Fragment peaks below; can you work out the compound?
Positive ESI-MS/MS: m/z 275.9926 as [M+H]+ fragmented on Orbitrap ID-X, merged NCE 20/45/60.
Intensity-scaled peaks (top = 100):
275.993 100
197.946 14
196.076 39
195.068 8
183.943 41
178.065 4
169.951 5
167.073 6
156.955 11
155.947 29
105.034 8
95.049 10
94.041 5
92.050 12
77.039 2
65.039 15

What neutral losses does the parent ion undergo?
C6H6 (benzene) to 197.946
State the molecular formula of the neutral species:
C13H9NOSe
SMILES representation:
O=c1c2ccccc2[se]n1-c1ccccc1
Which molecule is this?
ebselen
